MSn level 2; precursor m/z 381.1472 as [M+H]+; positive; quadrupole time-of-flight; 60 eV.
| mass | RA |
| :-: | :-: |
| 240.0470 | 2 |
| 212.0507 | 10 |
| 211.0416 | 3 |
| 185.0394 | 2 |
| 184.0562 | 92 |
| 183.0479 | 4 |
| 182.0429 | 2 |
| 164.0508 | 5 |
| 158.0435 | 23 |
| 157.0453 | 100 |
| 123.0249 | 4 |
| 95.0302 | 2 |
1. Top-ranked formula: C19H17FN6O2
2. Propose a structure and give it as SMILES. CCCC(NC(=O)c1ccc2noc(-c3ccc(F)cc3)c2c1)c1nnn[nH]1
3. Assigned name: 3-(4-fluorophenyl)-N-[1-(1H-1,2,3,4-tetrazol-5-yl)butyl]-2,1-benzoxazole-5-carboxamide
